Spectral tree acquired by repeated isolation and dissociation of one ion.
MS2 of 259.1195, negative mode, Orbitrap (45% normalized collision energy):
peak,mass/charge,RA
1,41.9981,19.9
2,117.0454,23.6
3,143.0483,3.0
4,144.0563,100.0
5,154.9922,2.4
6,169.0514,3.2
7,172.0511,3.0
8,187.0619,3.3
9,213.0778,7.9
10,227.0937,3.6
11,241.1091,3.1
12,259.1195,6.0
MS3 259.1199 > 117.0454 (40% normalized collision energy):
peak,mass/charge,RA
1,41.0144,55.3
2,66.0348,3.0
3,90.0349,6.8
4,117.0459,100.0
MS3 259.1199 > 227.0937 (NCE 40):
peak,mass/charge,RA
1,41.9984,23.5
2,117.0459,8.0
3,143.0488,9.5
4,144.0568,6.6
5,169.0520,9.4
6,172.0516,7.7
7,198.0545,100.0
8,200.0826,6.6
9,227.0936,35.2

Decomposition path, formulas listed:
C13H15N4O2- -(CH4O)-> C12H11N4O-
adduct: [M-H]-
formula: C13H16N4O2
smiles: CCC(CO)NC(=O)c1ccc2c(N)ncnc2c1
